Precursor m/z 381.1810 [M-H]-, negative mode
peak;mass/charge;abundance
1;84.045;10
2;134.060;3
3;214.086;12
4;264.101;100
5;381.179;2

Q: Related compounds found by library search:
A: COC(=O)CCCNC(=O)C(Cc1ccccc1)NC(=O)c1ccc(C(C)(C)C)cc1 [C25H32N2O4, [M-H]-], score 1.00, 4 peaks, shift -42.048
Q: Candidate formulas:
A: C17H26F4N2O3 (+0.8 ppm), C14H30N4O6S (-0.9 ppm), C13H25F3N8S (+2.0 ppm), C22H26N2O4 (-2.6 ppm), C15H31N2O7P (+3.6 ppm); 36 CHNOPSFCl formulas within 5 ppm
Q: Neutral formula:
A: C22H26N2O4
Q: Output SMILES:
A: c1cccc(CC(NC(=O)c2ccc(C)cc2)C(=O)NCCCC(=O)OC)c1
Q: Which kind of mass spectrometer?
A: Orbitrap ID-X
Q: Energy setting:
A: 15% (normalized)
